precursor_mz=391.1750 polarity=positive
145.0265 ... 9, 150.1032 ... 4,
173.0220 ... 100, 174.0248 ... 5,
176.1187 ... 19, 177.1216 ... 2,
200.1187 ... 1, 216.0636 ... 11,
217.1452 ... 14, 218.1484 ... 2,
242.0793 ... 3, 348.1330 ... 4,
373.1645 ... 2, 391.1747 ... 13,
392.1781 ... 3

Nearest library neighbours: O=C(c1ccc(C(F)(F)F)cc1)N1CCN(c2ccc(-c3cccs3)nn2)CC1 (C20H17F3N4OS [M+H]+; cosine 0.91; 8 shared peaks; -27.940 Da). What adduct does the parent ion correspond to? [M+H]+. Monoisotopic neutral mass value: 390.1667. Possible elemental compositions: C11H24F2N6O7 (+0.7 ppm), C20H21F3N4O (+2.5 ppm), C11H28Cl2N8O3 (+4.1 ppm), C17H22N6O5 (+6.6 ppm), C13H27FN2O10 (+7.0 ppm); 112 CHNOPSFCl formulas within 10 ppm. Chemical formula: C20H21F3N4O. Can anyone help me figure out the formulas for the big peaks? 348.1330 C18H17F3N3O+, 217.1452 C12H17N4+, 216.0636 C10H9F3NO+, 176.1187 C10H14N3+, 173.0220 C8H4F3O+, 145.0265 C7H4F3+. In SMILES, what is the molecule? O=C(c1ccc(C(F)(F)F)cc1)N1CCN(c2ncc3c(n2)CCCC3)CC1. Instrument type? Bruker timsTOF Pro 2. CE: 40 eV. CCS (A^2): 192.6.
